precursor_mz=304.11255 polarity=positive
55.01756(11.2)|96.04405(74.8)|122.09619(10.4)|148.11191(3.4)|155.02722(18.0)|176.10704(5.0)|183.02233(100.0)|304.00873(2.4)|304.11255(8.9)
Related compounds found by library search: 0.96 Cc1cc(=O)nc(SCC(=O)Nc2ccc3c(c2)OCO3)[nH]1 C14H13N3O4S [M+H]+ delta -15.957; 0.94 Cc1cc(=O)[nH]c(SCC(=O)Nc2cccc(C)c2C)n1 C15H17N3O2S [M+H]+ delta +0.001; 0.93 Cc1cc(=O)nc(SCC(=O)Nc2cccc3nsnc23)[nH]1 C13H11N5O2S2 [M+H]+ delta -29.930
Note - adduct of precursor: [M+H]+
Elemental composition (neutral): C15H17N3O2S
SMILES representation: O=C(NC1CCC(Oc2cnccn2)CC1)c1cccs1
MS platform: Orbitrap ID-X
CE: stepped or merged NCE 15/20/60
